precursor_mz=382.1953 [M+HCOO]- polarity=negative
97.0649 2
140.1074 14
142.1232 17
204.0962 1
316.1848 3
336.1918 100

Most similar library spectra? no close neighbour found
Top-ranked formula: C15H26F3N3O2
Give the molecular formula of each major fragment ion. 336.1918 C15H25F3N3O2-; 142.1232 C8H16NO-; 140.1074 C8H14NO-
Substructures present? alcohol; tertiary amine; urea; pyrrolidine; trifluoromethyl
Write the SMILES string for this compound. CN(CC1CCCCC1O)C(=O)NC1CCN(CC(F)(F)F)C1
MS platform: Bruker timsTOF Pro 2
Which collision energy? 20/40/60 eV combined
Collision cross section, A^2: 188.6
